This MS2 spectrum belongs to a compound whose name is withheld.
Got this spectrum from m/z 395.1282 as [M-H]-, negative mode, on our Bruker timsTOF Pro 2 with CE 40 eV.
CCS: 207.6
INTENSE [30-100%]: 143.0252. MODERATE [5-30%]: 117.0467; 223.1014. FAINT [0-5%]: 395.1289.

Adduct [M-H]- -> M = 395.1282 + 1.0073 = 396.1355 Da
161 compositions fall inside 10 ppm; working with C21H21ClN4O2 (+0.4 ppm; RDBE 13).
Peak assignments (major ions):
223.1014 C12H16ClN2-, loss of C9H4N2O2
143.0252 C8H3N2O-, loss of C13H17ClN2O
117.0467 C7H5N2-, loss of C14H15ClN2O2
Proposed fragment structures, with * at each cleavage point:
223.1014 *N1CCN(c2ccc(CC)c(Cl)c2)CC1
143.0252 *C(=O)Nc1ccc(C#N)cc1
117.0467 *Nc1ccc(C#N)cc1
Identified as CCc1ccc(N2CCN(C(=O)C(=O)Nc3ccc(C#N)cc3)CC2)cc1Cl (molecular formula C21H21ClN4O2).
